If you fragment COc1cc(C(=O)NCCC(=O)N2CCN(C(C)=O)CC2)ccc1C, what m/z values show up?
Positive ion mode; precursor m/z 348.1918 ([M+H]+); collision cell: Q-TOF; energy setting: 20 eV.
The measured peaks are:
129.1025 4 C6H13N2O+
149.0603 48 C9H9O2+
178.0868 3 C10H12NO2+
183.1136 7 C9H15N2O2+
220.0973 100 C12H14NO3+
348.1923 16 C18H26N3O4+
CCS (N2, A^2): 188.8
